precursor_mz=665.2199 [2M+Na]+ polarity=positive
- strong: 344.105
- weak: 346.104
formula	C15H19N3O3S
precursor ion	C30H38N6NaO6S2+
instrument	Bruker timsTOF Pro 2
collision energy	40 eV
ccs	250.5
